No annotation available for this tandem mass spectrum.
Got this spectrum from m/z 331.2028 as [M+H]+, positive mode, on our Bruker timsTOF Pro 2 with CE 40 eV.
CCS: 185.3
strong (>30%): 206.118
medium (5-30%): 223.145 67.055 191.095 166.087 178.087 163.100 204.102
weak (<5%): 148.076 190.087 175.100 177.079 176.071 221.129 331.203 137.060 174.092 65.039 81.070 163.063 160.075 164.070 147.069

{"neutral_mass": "330.1943", "precursor_ion": "C19H27N2O3+", "fragments": "223.145 C12H19N2O2+, 206.118 C12H16NO2+, 67.055 C5H7+", "formula": "C19H26N2O3", "rdbe": "8", "groups": "amide, methoxy, aniline nitrogen, benzene ring, pyrrolidine", "smiles": "COc1cc(OC)cc(N2CCC(NC(=O)CC3C=CCC3)C2)c1"}
